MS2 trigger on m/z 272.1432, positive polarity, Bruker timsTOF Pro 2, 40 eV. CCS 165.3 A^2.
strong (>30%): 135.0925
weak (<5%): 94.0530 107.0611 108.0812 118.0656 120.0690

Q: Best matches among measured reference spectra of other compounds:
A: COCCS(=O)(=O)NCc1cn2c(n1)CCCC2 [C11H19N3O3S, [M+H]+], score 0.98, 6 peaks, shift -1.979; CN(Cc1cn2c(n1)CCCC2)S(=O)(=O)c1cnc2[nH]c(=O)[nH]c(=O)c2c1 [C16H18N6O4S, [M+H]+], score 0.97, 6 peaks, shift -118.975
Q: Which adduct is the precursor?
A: [M+H]+
Q: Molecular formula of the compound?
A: C12H21N3O2S
Q: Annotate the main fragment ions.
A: 135.0925 C8H11N2+; 107.0611 C6H7N2+
Q: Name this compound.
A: N-({5H,6H,7H,8H-imidazo[1,2-a]pyridin-2-yl}methyl)butane-1-sulfonamide
Q: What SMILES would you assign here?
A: CCCCS(=O)(=O)NCc1cn2c(n1)CCCC2
